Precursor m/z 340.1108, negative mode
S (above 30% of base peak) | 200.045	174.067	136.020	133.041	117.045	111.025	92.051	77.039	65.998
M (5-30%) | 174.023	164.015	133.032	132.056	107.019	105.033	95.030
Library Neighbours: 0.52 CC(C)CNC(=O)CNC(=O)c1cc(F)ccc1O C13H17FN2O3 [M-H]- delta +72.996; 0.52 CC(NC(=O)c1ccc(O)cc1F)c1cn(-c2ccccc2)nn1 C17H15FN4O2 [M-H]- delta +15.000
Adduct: [M-H]-
Candidate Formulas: C18H16FN3O3 (+1.5 ppm), C15H21Cl2N5 (+2.0 ppm), C13H17ClFN7O (+4.0 ppm), C10H15N9O5 (-4.5 ppm), C10H21ClFN7OS (-5.9 ppm); 65 CHNOPSFCl formulas within 10 ppm
Formula: C18H16FN3O3
Groups: amide, benzene ring, aryl fluoride
Smiles: CCOc1c(F)cccc1-c1nc(CC(=O)Nc2ccccc2)no1
Instrument: Bruker timsTOF Pro 2
Collision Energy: 60 eV
Ccs: 180.8
